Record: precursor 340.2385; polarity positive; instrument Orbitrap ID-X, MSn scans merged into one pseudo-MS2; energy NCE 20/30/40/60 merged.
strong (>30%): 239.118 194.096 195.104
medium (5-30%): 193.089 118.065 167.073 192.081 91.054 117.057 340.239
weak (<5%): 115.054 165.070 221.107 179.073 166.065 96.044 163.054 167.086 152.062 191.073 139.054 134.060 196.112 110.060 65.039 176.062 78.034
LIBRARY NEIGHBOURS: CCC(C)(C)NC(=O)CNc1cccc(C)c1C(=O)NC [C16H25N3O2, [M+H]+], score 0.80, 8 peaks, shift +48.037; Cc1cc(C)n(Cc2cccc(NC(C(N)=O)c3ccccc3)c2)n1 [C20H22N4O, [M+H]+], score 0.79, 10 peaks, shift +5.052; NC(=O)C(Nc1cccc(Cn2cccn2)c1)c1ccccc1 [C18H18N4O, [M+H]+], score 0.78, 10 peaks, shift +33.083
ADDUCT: [M+H]+
CANDIDATE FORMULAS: C21H29N3O (+0.5 ppm), C13H33N5O3S (+2.4 ppm), C16H29F4N3 (+4.3 ppm), C11H30FN9S (-4.9 ppm), C20H34ClNO (-4.9 ppm); 9 CHNOPSFCl formulas within 5 ppm
FORMULA: C21H29N3O
PRECURSOR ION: C21H30N3O+
FRAGMENTS: 239.118 C15H15N2O+, 195.104 C14H13N+, 194.096 C14H12N+, 193.089 C14H11N+, 192.081 C14H10N+, 167.073 C12H9N+, 118.065 C8H8N+, 117.057 C8H7N+
CLASS: Organoheterocyclic compounds > Pyridines and derivatives > Pheniramines
GROUPS: amide, tertiary amine, benzene ring, pyridine
NAME: disopyramide
SMILES: CC(C)N(CCC(C(N)=O)(c1ccccc1)c1ccccn1)C(C)C
